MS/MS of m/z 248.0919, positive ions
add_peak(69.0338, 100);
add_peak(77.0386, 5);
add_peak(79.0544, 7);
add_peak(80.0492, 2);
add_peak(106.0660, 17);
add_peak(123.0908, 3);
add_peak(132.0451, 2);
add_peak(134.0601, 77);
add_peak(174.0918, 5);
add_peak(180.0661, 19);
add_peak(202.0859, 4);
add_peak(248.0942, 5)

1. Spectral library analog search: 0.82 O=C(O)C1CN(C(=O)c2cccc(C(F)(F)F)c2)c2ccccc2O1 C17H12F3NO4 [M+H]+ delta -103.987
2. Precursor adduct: [M+H]+
3. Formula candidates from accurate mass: C13H13NO4 (+0.7 ppm), C14H14FNS (+6.2 ppm), C7H15F2NO6 (-8.6 ppm); 13 CHNOPSFCl formulas within 10 ppm
4. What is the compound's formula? C13H13NO4
5. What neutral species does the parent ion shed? CH2O2 (formic acid (or H2O + CO)) to 202.0859
6. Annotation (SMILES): O=C(O)C1CN(C(=O)C2CC2)c2ccccc2O1
7. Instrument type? Bruker timsTOF Pro 2
8. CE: 20/40/60 eV combined
9. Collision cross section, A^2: 148.8
